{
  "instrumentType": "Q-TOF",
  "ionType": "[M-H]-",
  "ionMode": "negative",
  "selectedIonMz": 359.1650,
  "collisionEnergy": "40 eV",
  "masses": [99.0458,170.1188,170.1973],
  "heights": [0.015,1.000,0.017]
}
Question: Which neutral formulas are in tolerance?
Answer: C16H28N2O5S (+1.1 ppm), C10H26F2N8S2 (+9.1 ppm), C9H20F4N10O (-9.7 ppm); 67 CHNOPSFCl formulas within 10 ppm
Question: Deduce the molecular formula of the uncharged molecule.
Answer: C16H28N2O5S
Question: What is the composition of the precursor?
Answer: C16H27N2O5S-
Question: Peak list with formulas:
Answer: 170.1188 C9H16NO2-
Question: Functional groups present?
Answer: carboxylic acid, sulfone, urea
Question: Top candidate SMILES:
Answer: CC(NC(=O)NCC1CCCCS1(=O)=O)C1CC(C(=O)O)C1(C)C
